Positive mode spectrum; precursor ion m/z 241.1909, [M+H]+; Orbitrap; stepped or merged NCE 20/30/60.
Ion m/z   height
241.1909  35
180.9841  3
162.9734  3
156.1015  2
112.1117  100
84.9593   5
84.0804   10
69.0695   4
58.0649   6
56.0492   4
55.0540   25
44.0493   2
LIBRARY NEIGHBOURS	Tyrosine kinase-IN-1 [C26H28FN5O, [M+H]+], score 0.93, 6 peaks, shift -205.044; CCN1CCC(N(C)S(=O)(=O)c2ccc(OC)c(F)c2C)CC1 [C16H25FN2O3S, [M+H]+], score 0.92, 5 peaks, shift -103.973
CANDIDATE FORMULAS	C13H24N2O2 (-0.6 ppm)
FORMULA	C13H24N2O2
FRAGMENTS	112.1117 C7H14N+; 84.0804 C5H10N+; 55.0540 C4H7+
RDBE	3
GROUPS	carboxylic acid, tertiary amine, piperidine
SMILES	OC(=O)C1CCN(C2CCN(CC)CC2)CC1
